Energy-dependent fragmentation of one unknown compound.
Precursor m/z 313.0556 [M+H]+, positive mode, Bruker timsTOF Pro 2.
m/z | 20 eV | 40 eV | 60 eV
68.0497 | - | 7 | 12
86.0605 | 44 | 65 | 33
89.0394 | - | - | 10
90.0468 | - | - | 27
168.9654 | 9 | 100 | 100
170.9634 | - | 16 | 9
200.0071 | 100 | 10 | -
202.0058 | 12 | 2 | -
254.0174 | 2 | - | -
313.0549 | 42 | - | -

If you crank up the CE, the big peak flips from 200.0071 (C8H11BrN+) to 168.9654 (C7H6Br+).
Can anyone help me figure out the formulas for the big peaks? 200.0071 C8H11BrN+, 168.9654 C7H6Br+, 90.0468 C7H6+, 86.0605 C4H8NO+, 68.0497 C4H6N+
Formula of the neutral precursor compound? C13H17BrN2O2
What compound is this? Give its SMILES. CN(Cc1ccccc1Br)C(=O)C1CC(O)CN1
